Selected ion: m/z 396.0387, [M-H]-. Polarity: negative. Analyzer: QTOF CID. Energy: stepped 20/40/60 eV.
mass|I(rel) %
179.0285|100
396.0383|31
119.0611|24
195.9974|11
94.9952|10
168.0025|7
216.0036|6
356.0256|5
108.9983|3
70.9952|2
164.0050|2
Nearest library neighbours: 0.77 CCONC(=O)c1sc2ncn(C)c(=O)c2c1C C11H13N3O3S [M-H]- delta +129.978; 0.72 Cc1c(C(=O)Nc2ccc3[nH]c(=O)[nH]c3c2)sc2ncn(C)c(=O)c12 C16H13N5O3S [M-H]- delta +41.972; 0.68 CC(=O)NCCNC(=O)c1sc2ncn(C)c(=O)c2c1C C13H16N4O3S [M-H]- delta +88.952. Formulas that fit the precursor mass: C17H14ClF2N3O2S (-0.9 ppm), C15H22Cl2NO3PS (+6.2 ppm), C14H18ClFNO7P (-8.5 ppm); 203 CHNOPSFCl formulas within 10 ppm. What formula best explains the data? C17H14ClF2N3O2S. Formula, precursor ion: C17H13ClF2N3O2S-. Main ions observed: 356.0256 C17H11ClN3O2S-; 179.0285 C8H7N2OS-; 168.0025 C8H4ClFN-. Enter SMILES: Cc1c(C(=O)NCC(F)(F)c2ccc(Cl)cc2)sc2ncn(C)c(=O)c12.
